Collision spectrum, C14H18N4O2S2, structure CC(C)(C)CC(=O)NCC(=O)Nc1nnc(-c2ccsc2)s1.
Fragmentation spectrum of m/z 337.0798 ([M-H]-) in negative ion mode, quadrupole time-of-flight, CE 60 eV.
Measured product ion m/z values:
over 30% | 98.0353
5 to 30% | 72.9860,80.0249,154.0869
up to 5% | 97.0167,110.0975,126.9676,181.9850
